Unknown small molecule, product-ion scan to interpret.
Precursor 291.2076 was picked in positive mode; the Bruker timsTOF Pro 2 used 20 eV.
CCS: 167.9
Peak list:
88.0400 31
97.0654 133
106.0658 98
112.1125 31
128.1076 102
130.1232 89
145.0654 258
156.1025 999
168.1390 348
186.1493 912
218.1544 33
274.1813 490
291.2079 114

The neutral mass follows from [M+H]+ as 291.2076 - 1.0073 = 290.2003 Da.
How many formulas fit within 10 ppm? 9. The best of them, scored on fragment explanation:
C14H27FN2O3 -0.9 ppm, 75%
C17H26N2O2 +3.1 ppm, 100%
C10H23FN8O +8.4 ppm, 21%
C14H30N2O2S -8.5 ppm, 75%
Record: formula C17H26N2O2; mass accuracy +3.1 ppm; RDBE 6; chosen by fragment support.
Fragments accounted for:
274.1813 C17H24NO2+, loss of ammonia (H3N)
186.1493 C10H20NO2+, loss of C7H7N
168.1390 C10H18NO+, loss of C7H9NO
156.1025 C8H14NO2+, loss of C9H13N
145.0654 C10H9O+, loss of C7H18N2O
Output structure CC(C(=O)N(C)CC1CCCCO1)C(N)c1ccccc1, formula C17H26N2O2.
